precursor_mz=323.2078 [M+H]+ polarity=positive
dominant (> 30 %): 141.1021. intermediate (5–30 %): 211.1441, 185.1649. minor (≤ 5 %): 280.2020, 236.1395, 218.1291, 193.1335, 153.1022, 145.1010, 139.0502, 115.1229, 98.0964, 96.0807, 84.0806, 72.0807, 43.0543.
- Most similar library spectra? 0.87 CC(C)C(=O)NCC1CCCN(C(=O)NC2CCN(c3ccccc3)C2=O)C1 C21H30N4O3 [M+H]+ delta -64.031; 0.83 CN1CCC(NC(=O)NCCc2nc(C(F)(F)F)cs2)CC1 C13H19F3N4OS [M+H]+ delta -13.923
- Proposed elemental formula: C16H26N4O3
- Which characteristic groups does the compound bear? amide; urea; piperidine
- SMILES: Cc1noc(C)c1NC(=O)N1CCCC(CNC(=O)C(C)C)C1
- Best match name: N-(3,5-dimethyl-1,2-oxazol-4-yl)-3-[(2-methylpropanamido)methyl]piperidine-1-carboxamide
- Instrument: Orbitrap ID-X
- Collision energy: 30% (normalized)
